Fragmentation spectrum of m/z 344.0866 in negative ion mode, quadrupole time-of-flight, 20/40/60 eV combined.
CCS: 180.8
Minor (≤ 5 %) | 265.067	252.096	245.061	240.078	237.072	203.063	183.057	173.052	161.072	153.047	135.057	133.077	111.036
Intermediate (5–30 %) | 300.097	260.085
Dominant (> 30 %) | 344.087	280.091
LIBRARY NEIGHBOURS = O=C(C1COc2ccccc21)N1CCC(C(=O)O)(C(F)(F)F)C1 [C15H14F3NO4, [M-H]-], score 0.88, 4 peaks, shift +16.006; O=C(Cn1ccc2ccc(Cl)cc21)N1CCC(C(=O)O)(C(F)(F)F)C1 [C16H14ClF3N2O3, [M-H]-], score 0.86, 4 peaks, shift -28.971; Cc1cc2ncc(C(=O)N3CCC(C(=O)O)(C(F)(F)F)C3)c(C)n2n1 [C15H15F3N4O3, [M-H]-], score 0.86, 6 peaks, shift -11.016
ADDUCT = [M-H]-
FORMULA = C14H14F3N3O4
PRECURSOR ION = C14H13F3N3O4-
FRAGMENTS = 300.097 C13H13F3N3O2-; 280.091 C13H12F2N3O2-; 260.085 C13H11FN3O2-; 133.077 C8H9N2-
NAME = 6-{methyl[2-oxo-1-(2,2,2-trifluoroethyl)pyrrolidin-3-yl]carbamoyl}pyridine-3-carboxylic acid
SMILES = CN(C(=O)c1ccc(C(=O)O)cn1)C1CCN(CC(F)(F)F)C1=O
